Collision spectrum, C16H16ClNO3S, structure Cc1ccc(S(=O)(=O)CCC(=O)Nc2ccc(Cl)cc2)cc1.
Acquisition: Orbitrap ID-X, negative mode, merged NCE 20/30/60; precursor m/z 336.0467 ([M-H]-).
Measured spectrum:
63.9619/0.222 <O2S->|91.0547/0.096 <C7H7->|107.0496/0.024|155.0164/1.000|336.0455/0.137 <C16H15ClNO3S->
